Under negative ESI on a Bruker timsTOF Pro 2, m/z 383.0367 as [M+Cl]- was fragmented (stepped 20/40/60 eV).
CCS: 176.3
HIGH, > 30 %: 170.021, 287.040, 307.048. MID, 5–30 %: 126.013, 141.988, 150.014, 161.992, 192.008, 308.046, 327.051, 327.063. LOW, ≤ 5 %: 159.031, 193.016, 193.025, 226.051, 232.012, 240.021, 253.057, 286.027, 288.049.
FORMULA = C13H12F4N4OS
SMILES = CC(Sc1nncn1CC(F)(F)F)C(=O)Nc1cccc(F)c1
